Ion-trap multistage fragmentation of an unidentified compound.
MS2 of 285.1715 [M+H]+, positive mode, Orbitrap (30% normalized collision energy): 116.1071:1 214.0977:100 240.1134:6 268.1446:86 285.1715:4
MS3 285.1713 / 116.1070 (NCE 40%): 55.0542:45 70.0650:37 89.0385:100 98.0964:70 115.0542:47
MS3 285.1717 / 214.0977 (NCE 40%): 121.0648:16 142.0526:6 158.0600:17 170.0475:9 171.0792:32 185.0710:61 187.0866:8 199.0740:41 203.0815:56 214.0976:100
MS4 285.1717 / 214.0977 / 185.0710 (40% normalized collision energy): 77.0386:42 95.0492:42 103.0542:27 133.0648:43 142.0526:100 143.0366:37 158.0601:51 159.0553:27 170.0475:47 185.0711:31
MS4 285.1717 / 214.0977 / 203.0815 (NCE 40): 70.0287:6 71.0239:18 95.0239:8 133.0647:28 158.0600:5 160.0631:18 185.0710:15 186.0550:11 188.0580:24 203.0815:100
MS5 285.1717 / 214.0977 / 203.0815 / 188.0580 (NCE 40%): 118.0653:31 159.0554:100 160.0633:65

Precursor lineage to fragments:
C16H21N4O+, minus C4H9N gives C12H12N3O+, minus CH3N gives C11H9N2O+
What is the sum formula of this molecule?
C16H20N4O
SMILES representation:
COc1ccc(-c2ccnc(N3CCC(N)CC3)n2)cc1
